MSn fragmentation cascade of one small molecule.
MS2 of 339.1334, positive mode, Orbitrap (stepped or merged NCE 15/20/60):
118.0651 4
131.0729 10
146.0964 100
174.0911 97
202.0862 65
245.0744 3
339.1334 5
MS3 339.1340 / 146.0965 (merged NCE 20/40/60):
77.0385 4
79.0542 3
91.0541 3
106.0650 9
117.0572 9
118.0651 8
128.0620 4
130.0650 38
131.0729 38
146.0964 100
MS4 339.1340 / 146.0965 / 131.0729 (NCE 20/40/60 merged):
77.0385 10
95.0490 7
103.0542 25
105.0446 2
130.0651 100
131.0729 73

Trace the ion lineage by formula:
C19H19N2O4+, minus C9H7NO4 gives C10H12N+, minus CH3 gives C9H9N+
Question: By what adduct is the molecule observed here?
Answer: [M+H]+
Question: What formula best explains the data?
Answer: C19H18N2O4
Question: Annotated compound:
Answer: N-(2H-1,3-BENZODIOXOL-5-YL)-2-(3,3-DIMETHYL-2-OXO-2,3-DIHYDRO-1H-INDOL-1-YL)ACETAMIDE
Question: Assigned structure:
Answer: CC1(C)C(=O)N(CC(=O)Nc2ccc3c(c2)OCO3)c2ccccc21
